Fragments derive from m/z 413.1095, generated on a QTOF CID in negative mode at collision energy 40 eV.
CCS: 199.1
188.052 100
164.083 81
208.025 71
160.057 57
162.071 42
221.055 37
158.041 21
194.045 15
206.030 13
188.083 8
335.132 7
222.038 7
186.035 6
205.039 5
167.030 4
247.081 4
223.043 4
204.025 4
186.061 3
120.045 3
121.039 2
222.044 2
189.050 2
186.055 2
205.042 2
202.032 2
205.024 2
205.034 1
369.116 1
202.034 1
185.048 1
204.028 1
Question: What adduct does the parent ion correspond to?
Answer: [M-H]-
Question: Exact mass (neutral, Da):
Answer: 414.1162
Question: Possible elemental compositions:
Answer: C20H19FN4O3S (+1.4 ppm), C10H23ClF3N6O4P (+2.1 ppm), C28H18N2S (-5.5 ppm); 221 CHNOPSFCl formulas within 10 ppm
Question: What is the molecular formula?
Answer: C20H19FN4O3S
Question: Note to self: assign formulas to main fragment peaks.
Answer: 221.055 C11H10FN2S-; 208.025 C10H7FNOS-; 194.045 C10H9FNS-; 188.083 C10H10N3O-; 164.083 C8H10N3O-
Question: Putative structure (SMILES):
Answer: C(=O)(Cn1c(-c2ccc(F)cc2)c(C)sc1=O)Nc1cc(C(=O)N(C)C)ccn1
